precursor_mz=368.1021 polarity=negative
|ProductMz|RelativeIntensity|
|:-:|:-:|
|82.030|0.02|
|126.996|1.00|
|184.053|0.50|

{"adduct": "[M+HCOO]-", "neutral_mass": "323.1037", "formula": "C15H18ClN3O3", "smiles": "Cc1cc(CNC(=O)NCC(C)Oc2cccc(Cl)c2)no1", "instrument": "Bruker timsTOF Pro 2", "collision_energy": "20 eV", "ccs": "191.8"}
